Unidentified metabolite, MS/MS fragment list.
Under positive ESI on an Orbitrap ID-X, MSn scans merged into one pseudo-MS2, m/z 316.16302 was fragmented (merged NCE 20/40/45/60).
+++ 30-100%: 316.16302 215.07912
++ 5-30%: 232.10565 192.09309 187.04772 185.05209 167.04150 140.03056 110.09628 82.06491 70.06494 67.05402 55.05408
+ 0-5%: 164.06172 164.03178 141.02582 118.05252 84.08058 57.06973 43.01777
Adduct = [M+H]+
Neutral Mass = 315.1558
Precursor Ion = C15H21F3N3O+
Fragments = 215.07912 C10H10F3N2+, 187.04772 C8H6F3N2+, 167.04150 C8H5F2N2+, 110.09628 C7H12N+, 70.06494 C4H8N+
Diagnostic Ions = 70.06494 = pyrrolinium (proline/pyrrolidine immonium)
Formula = C15H20F3N3O
Rdbe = 6
Groups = tertiary amine; pyridine; pyrrolidine; trifluoromethyl
Smiles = FC(F)(F)c1cccnc1NC1CCN(C2CCOCC2)C1
Name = N-[1-(oxan-4-yl)pyrrolidin-3-yl]-3-(trifluoromethyl)pyridin-2-amine
